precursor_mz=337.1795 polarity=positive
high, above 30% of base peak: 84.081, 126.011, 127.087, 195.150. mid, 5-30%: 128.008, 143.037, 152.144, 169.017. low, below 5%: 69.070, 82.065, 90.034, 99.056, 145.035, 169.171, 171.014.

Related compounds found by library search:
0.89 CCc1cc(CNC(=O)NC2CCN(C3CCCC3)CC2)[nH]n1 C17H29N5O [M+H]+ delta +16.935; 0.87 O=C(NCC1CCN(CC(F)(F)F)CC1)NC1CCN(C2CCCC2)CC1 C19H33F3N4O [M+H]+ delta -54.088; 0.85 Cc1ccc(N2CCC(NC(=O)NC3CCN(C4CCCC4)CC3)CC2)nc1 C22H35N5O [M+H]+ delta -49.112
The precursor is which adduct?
[M+H]+
Formula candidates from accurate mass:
C17H25ClN4O (+1.6 ppm), C16H25N4O2P (+2.1 ppm), C17H27F3OS (-3.7 ppm), C12H25ClF4N4 (+5.5 ppm), C13H29N4O2PS (-7.9 ppm); 39 CHNOPSFCl formulas within 10 ppm
What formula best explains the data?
C17H25ClN4O
Molecule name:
3-[(5-chloropyridin-2-yl)methyl]-1-(1-cyclopentylpiperidin-4-yl)urea
Q: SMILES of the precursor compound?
O=C(NCc1ccc(Cl)cn1)NC1CCN(C2CCCC2)CC1
Instrument:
Bruker timsTOF Pro 2
Energy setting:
40 eV
Collision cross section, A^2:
182.5
